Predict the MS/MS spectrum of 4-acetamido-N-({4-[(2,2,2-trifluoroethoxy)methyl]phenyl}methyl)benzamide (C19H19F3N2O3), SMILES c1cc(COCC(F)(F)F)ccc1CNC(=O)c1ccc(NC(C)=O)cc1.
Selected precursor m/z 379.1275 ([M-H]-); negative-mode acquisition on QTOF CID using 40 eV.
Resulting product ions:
134.0612 100 C8H8NO-
92.0512 90
133.0530 86 C8H7NO-
379.1283 85 C19H18F3N2O3-
280.1217 75 C17H16N2O2-
177.0667 60 C9H9N2O2-
135.0560 48 C7H7N2O-
134.0485 35 C7H6N2O-
176.0578 21
161.0357 20 C8H5N2O2-
99.0067 19 C2H2F3O-
238.1093 19
237.1065 11
317.1095 11 C17H15F2N2O2-
237.1011 10
118.0297 8 C7H4NO-
Collision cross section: 204.2
